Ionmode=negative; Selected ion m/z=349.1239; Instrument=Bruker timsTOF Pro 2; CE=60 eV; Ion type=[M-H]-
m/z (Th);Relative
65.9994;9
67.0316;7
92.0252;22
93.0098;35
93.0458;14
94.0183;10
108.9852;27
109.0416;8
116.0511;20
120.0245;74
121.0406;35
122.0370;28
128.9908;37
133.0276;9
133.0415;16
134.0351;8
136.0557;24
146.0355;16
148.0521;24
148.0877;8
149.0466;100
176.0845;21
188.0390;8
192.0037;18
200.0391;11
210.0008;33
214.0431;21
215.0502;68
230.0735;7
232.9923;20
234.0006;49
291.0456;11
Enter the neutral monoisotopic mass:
350.1310
Assign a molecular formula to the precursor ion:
C17H19ClFN4O-
Anyone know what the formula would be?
C17H20ClFN4O
Calculate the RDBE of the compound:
9
Identify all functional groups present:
amide, secondary amine, benzene ring, piperidine, pyrazole, aryl fluoride, aryl chloride
Any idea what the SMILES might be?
CN(Cc1ccc(Cl)c(F)c1)C(=O)c1cn[nH]c1C1CCCCN1
